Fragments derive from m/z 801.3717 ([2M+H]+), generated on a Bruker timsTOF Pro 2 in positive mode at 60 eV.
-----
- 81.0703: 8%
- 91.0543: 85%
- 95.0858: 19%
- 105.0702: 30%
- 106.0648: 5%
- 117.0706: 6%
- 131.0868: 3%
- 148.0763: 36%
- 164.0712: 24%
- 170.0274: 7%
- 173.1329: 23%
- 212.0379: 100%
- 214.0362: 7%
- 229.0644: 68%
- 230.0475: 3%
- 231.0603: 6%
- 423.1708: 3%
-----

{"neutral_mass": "400.1821", "formula": "C22H28N2O3S", "groups": "amide; sulfonamide; benzene ring", "smiles": "CC(=O)NCc1ccc(S(=O)(=O)NCC2(c3ccccc3)CCCCC2)cc1"}
